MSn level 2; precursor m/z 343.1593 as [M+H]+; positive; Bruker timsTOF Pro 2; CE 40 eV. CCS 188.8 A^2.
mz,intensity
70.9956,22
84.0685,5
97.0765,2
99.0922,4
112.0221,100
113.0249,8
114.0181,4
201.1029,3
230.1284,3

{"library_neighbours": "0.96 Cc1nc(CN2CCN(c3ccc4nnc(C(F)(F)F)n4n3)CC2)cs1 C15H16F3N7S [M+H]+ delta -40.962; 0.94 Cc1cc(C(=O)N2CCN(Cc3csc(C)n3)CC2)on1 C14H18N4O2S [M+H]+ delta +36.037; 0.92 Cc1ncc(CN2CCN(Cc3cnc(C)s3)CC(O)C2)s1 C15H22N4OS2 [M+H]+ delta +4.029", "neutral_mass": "342.1514", "formula": "C18H22N4OS", "fragments": "112.0221 C5H6NS+, 99.0922 C5H11N2+, 84.0685 C4H8N2+", "name": "4-(2-{4-[(2-methyl-1,3-thiazol-4-yl)methyl]piperazin-1-yl}ethoxy)benzonitrile", "smiles": "C(CN1CCN(Cc2csc(C)n2)CC1)Oc1ccc(C#N)cc1"}
